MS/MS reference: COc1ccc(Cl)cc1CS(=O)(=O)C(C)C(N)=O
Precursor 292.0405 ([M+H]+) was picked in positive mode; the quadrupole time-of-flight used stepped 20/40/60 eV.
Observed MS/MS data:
m/z 89.039 / 12; 90.048 / 4; 91.056 / 4; 95.086 / 5; 99.000 / 13; 125.016 / 71; 127.032 / 7; 146.096 / 2; 155.026 / 100
